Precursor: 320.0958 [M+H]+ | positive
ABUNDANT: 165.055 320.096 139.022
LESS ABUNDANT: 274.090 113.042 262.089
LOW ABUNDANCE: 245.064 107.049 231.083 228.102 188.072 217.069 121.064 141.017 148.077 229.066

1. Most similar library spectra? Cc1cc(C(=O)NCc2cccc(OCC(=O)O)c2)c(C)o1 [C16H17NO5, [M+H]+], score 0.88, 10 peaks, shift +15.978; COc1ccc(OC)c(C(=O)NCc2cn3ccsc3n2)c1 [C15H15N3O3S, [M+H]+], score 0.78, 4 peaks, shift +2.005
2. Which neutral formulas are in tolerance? C16H17NO4S (+2.2 ppm), C13H16ClF2N3O2 (-4.3 ppm), C12H10F5N5 (+9.0 ppm); 59 CHNOPSFCl formulas within 10 ppm
3. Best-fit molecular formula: C16H17NO4S
4. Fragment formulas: 274.090 C15H16NO2S+; 262.089 C14H16NO2S+; 165.055 C9H9O3+; 139.022 C7H7OS+; 113.042 C6H9S+
5. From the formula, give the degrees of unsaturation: 9
6. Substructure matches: carboxylic acid; amide; benzene ring; thiophene
7. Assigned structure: Cc1scc(C(=O)NCc2cccc(OCC(=O)O)c2)c1C
8. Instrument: Bruker timsTOF Pro 2
9. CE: 20 eV
10. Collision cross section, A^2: 173.5
